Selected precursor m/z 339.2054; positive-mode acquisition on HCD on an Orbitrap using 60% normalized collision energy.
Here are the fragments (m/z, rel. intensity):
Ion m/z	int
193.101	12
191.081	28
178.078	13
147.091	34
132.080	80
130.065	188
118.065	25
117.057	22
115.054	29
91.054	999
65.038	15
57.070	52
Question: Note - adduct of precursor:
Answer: [M+H]+
Question: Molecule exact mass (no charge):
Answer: 338.1994
Question: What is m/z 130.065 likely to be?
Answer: C9H8N+
Question: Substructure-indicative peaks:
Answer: 91.054 = benzyl/tropylium, 57.070 = butyl cation
Question: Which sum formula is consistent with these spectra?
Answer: C21H26N2O2
Question: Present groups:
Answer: tertiary amine, carbamate, benzene ring
Question: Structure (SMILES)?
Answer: CC(C)(C)OC(=O)NCc1cccc2c1CN(Cc1ccccc1)C2
